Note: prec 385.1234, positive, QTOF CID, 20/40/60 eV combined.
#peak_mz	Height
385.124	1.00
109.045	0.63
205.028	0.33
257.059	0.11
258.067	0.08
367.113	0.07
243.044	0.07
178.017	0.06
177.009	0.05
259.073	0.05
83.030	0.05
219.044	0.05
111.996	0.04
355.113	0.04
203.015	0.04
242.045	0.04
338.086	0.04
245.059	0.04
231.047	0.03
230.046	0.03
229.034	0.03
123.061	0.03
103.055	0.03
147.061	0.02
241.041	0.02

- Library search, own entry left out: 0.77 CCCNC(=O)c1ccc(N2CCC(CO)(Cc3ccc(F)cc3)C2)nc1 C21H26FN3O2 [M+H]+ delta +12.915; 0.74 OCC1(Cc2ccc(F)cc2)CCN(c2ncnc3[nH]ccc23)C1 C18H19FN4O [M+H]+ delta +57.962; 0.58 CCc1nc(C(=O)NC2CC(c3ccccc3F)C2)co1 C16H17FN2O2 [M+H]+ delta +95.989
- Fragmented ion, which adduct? [M+H]+
- Neutral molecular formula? C20H18ClFN4O
- Which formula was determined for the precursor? C20H19ClFN4O+
- Major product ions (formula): 367.113 C20H17ClFN4+; 257.059 C13H10ClN4+; 109.045 C7H6F+
- Can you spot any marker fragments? 109.045 = fluorobenzyl
- What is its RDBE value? 13
- Substructure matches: alcohol; nitrile; benzene ring; pyridine; pyrrolidine; imidazole; aryl fluoride
- Name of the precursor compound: 7-chloro-2-{3-[(4-fluorophenyl)methyl]-3-(hydroxymethyl)pyrrolidin-1-yl}imidazo[1,2-a]pyridine-3-carbonitrile
- Translate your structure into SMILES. N#Cc1c(N2CCC(CO)(Cc3ccc(F)cc3)C2)nc2cc(Cl)ccn12
